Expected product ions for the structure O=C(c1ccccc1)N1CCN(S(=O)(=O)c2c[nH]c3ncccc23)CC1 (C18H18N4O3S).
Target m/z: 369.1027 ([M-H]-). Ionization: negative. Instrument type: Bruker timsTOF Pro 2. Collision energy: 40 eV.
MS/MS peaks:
| m/z | rel. int. | ion |
|---|---|---|
| 115.0298 | 41 | C7H3N2- |
| 116.0378 | 999 | C7H4N2- |
| 132.0326 | 777 |  |
| 180.0001 | 932 | C7H4N2O2S- |
| 279.0270 | 37 |  |
| 369.1018 | 372 | C18H17N4O3S- |
CCS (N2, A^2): 186.5
